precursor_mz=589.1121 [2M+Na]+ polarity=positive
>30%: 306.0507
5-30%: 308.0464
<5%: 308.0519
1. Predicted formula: C13H14ClNO4
2. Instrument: Bruker timsTOF Pro 2
3. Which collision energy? 20 eV
4. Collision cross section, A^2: 217.0
